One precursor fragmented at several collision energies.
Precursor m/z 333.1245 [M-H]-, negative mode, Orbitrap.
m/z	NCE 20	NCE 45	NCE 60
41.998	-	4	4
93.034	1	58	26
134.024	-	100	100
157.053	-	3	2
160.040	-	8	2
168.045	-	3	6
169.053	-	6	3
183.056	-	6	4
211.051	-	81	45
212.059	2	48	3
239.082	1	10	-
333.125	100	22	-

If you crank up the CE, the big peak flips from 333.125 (C20H17N2O3-) to 134.024 (C7H4NO2-).
Question: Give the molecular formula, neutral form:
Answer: C20H18N2O3
Question: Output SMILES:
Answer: O(CCOc1ccccc1)c1cccc(NC(=O)c2cccnc2)c1
